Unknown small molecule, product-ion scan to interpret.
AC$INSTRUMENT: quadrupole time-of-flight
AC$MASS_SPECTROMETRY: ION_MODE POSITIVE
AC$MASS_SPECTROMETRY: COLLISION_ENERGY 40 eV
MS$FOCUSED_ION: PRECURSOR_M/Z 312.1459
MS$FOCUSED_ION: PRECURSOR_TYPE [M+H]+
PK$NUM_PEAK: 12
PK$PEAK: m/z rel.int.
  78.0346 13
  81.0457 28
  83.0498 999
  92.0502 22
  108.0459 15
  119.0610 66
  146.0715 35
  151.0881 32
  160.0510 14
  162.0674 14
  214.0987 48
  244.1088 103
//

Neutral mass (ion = [M+H]+): 312.1459 - 1.0073 = 311.1386 Da.
Note: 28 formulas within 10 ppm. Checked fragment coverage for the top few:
C8H19ClFN9O +0.4 ppm, 96%
C16H17N5O2 +1.3 ppm, 100%
C13H18FN5O3 -2.4 ppm, 100%
Fragment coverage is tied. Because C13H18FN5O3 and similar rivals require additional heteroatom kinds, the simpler C16H17N5O2 is chosen (+1.3 ppm; RDBE 11).
Fragment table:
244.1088 C13H14N3O2+, loss of C3H4N2
214.0987 C12H12N3O+, loss of C4H6N2O
151.0881 C8H11N2O+, loss of C8H7N3O
146.0715 C8H8N3+, loss of C8H10N2O2
119.0610 C7H7N2+, loss of C9H11N3O2
83.0498 C5H7O+, loss of C11H11N5O
Structure: Cc1cccnc1-c1nnc(C2OCCC2Cn2cccn2)o1 (C16H17N5O2).
